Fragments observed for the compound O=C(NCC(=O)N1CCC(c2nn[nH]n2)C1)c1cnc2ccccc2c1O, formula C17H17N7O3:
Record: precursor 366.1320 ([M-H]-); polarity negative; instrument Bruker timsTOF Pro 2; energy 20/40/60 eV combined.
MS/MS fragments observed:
**Large** 310.120 366.132 [C17H16N7O3-]
**Medium** 128.051 [C9H6N-] 138.079 [C5H8N5-] 143.038 144.046 [C9H6NO-] 169.041 [C10H5N2O-] 183.057 [C11H7N2O-] 195.100 [C7H11N6O-] 227.046 [C12H7N2O3-] 323.116
**Small** 221.079 [C8H9N6O2-]
Ion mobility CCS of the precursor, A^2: 180.5
